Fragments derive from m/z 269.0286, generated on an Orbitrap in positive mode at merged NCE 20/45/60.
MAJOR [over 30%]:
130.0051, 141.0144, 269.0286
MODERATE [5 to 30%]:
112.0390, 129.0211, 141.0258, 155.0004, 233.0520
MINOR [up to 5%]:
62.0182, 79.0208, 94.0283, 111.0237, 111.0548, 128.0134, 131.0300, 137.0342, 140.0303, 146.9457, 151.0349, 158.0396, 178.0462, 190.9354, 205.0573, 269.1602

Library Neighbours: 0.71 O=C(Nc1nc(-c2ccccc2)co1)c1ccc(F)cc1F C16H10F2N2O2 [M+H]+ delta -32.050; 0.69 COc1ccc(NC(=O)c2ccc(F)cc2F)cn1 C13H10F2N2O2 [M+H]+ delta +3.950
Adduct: [M+H]+
Neutral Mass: 268.0215
Candidate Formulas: C7H12F4O2S2 (-0.6 ppm), C12H7ClF2N2O (-0.6 ppm), C10H3F3N4O2 (+1.9 ppm), C15H6ClFN2 (+3.6 ppm); 21 CHNOPSFCl formulas within 5 ppm
Formula: C12H7ClF2N2O
Precursor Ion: C12H8ClF2N2O+
Fragments: 233.0520 C12H7F2N2O+; 155.0004 C6H4ClN2O+; 141.0144 C7H3F2O+; 129.0211 C5H6ClN2+
Neutral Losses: ClH (hydrogen chloride) to 233.0520
Smiles: O=C(Nc1ccc(Cl)nc1)c1ccc(F)c(F)c1
